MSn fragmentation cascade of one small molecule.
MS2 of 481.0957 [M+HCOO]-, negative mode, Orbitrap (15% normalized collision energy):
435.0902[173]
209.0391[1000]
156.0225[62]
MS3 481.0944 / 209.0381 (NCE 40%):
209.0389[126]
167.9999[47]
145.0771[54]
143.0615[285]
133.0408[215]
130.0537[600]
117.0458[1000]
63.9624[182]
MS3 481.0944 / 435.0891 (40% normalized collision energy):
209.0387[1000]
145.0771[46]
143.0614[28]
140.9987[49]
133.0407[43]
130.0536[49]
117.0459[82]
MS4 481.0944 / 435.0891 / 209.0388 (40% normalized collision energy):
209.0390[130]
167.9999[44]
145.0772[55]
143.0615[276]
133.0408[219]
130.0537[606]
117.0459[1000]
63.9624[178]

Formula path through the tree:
C20H22ClN4O6S-, minus CH2O2 gives C19H20ClN4O4S-, minus C10H11ClN2O2 gives C9H9N2O2S-
Q: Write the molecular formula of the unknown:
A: C19H21ClN4O4S
Q: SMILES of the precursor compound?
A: COc1ccc(Cl)cc1NC(=O)NCCN1c2ccccc2N(C2CC2)S1(=O)=O
